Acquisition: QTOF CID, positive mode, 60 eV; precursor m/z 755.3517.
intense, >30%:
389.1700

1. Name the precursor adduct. [2M+Na]+
2. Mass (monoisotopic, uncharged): 366.1804
3. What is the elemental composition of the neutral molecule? C19H22N6O2
4. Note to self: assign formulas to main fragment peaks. 389.1700 C19H22N6NaO2+
